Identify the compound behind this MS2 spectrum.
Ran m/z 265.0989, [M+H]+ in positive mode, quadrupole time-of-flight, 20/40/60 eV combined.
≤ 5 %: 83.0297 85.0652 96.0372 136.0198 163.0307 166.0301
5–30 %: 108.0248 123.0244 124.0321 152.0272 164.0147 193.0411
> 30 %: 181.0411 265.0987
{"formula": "C13H13FN2O3", "smiles": "O=c1c2c(F)ccc(O)c2cnn1C1CCCOC1", "name": "8-fluoro-5-hydroxy-2-(oxan-3-yl)-1,2-dihydrophthalazin-1-one"}
